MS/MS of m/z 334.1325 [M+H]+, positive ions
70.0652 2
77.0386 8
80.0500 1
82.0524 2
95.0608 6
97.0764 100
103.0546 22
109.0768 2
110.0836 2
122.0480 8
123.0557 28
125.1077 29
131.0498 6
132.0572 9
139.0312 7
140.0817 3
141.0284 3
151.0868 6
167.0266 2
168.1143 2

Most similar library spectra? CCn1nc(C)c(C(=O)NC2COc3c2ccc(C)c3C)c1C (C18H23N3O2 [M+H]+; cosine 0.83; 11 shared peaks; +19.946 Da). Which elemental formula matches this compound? C17H20ClN3O2. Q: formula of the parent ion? C17H21ClN3O2+. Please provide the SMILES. CCn1nc(C)c(C(=O)NC2CCOc3c(Cl)cccc32)c1C. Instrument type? Bruker timsTOF Pro 2. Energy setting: 60 eV. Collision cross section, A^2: 186.0.
